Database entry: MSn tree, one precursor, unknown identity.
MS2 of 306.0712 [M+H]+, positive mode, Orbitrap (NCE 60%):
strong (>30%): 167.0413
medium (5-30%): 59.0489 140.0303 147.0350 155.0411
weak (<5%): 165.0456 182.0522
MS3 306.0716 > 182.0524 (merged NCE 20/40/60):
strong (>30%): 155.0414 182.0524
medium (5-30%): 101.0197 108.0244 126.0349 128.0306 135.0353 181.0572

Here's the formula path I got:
C11H14F2N3O3S+ -(C3H8O3S)-> C8H6F2N3+
Molecular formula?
C11H13F2N3O3S
In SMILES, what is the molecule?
Fc1ccc2[nH]c(CNS(=O)(=O)CCOC)nc2c1F
